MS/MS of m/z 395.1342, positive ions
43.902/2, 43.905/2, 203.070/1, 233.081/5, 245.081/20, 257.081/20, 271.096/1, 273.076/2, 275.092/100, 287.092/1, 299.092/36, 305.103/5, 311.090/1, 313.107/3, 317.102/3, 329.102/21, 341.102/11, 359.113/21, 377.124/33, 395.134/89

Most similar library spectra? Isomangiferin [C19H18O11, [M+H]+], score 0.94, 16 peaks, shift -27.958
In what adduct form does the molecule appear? [M+H]+
Formulas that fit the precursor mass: C15H24ClF5N2S (+0.1 ppm), C19H22O9 (+1.4 ppm), C11H20FN8O5P (-2.3 ppm), C13H23FN6O3S2 (+3.1 ppm), C25H24Cl2 (+3.6 ppm); 83 CHNOPSFCl formulas within 5 ppm
Give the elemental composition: C19H22O9
Which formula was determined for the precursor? C19H23O9+
Which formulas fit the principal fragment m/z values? 377.124 C19H21O8+, 359.113 C19H19O7+, 329.102 C18H17O6+, 299.092 C17H15O5+, 275.092 C15H15O5+
NP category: Polyketides / Chromanes
Propose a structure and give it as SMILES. Oc1cc(C)c2c(=O)cc(CC(C)=O)oc2c1C1OC(CO)C(O)C(O)C1O
Exam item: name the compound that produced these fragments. Aloeresin B
Reported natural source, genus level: Aloe
Instrument: Orbitrap ID-X
Energy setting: NCE 20
